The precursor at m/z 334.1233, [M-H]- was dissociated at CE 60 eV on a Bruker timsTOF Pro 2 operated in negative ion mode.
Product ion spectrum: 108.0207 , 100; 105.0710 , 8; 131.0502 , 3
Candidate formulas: C16H21N3O3S (+0.6 ppm), C17H14FN7 (+3.3 ppm), C11H16F3N7O2 (-3.5 ppm); 56 CHNOPSFCl formulas within 10 ppm. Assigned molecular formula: C16H21N3O3S. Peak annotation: 131.0502 C9H7O-, 108.0207 C4H2N3O-, 105.0710 C8H9-. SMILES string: CCS(=O)(=O)CCn1cc(NC(=O)Cc2ccccc2C)cn1.
